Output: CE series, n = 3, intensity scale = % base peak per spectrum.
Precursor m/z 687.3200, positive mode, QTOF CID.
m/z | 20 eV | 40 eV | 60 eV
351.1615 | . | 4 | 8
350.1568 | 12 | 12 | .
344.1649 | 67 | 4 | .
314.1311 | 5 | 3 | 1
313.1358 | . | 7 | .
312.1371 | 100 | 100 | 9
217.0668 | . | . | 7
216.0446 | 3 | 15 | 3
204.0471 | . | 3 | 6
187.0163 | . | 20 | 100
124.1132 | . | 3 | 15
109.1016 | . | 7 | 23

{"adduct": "[2M+H]+", "fragments": "312.1371 C14H22N3O3S+, 124.1132 C8H14N+, 109.1016 C8H13+", "formula": "C15H25N3O4S", "name": "N-[(4-methoxy-1-methylcyclohexyl)methyl]-5H,6H,7H-pyrazolo[3,2-b][1,3]oxazine-3-sulfonamide", "smiles": "COC1CCC(C)(CNS(=O)(=O)c2cnn3c2OCCC3)CC1"}
